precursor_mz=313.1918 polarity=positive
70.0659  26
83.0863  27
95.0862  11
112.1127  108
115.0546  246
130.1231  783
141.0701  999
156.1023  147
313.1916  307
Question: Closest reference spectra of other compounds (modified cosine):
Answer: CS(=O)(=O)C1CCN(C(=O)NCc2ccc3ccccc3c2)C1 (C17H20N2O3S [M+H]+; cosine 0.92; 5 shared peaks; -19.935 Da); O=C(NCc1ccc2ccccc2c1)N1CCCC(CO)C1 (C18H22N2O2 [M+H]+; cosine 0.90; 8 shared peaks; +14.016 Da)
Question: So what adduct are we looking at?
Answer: [M+H]+
Question: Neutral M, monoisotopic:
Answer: 312.1838
Question: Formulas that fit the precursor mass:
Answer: C19H24N2O2 (+2.4 ppm), C16H28ClF3 (+4.4 ppm), C14H25ClN6 (+5.1 ppm); 26 CHNOPSFCl formulas within 10 ppm
Question: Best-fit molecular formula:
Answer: C19H24N2O2
Question: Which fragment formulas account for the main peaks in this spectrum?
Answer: 156.1023 C8H14NO2+, 141.0701 C11H9+, 130.1231 C7H16NO+
Question: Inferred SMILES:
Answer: CC1(CO)CCN(C(=O)NCc2ccc3ccccc3c2)CC1
Question: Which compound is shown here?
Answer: 4-(hydroxymethyl)-4-methyl-N-[(naphthalen-2-yl)methyl]piperidine-1-carboxamide
Question: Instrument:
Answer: Bruker timsTOF Pro 2
Question: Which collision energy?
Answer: stepped 20/40/60 eV
Question: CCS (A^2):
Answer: 181.2
